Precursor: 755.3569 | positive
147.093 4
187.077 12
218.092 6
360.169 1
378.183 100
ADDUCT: [2M+H]+
FORMULA: C22H23N3O3
PRECURSOR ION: C44H47N6O6+
FRAGMENTS: 378.183 C22H24N3O3+; 218.092 C11H12N3O2+; 187.077 C12H11O2+; 147.093 C9H11N2+
SMILES: Cc1ccc(C)c2c(C)c(C(=O)NC3CCCN(c4cccnc4)C3=O)oc12
NAME: 3,4,7-trimethyl-N-[2-oxo-1-(pyridin-3-yl)piperidin-3-yl]-1-benzofuran-2-carboxamide
INSTRUMENT: Bruker timsTOF Pro 2
COLLISION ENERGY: 20/40/60 eV combined
CCS: 272.4
